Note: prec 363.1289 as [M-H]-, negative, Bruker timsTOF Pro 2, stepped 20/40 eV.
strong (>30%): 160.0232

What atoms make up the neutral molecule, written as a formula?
C20H20N4OS
What's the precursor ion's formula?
C20H19N4OS-
Enter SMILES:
O=C(NC1CCN(c2ccccn2)CC1)c1cnc(-c2ccccc2)s1
Title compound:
2-phenyl-N-[1-(pyridin-2-yl)piperidin-4-yl]-1,3-thiazole-5-carboxamide
